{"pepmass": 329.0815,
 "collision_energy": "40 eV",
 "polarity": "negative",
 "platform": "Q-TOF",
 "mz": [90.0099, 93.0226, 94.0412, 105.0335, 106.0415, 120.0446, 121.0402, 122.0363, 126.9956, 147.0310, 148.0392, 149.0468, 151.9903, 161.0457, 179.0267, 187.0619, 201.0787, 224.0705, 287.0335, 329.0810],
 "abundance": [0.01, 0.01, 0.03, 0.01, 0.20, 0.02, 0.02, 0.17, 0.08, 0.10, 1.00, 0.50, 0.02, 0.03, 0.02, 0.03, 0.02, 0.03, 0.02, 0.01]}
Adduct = [M-H]-
Formula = C16H15ClN4O2
Fragments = 149.0468 C6H5N4O-, 122.0363 C5H4N3O-, 106.0415 C5H4N3-
Smiles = c1ccc(Cl)c2c1C(Nc1ncnc3onc(C)c13)CCCO2
